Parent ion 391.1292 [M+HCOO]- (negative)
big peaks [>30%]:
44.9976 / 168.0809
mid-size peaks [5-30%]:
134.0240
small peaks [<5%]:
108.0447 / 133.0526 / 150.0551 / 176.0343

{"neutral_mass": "346.1317", "formula": "C21H18N2O3", "fragments": "168.0809 C12H10N-; 134.0240 C7H4NO2-; 44.9976 CHO2-", "smiles": "C(=O)(Oc1cccc(NC(C)=O)c1)N(c1ccccc1)c1ccccc1", "instrument": "Orbitrap ID-X", "collision_energy": "NCE 60"}
